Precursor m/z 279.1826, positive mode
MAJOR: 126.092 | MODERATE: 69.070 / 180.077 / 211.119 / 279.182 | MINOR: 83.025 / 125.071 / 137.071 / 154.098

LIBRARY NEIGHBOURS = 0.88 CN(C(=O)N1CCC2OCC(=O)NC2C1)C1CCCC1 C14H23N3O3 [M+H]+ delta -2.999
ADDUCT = [M+H]+
NEUTRAL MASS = 278.1743
FORMULA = C14H22N4O2
SMILES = Cc1noc(C2CCN(C(=O)N(C)C3CCCC3)C2)n1
INSTRUMENT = Bruker timsTOF Pro 2
COLLISION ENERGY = stepped 20/40/60 eV
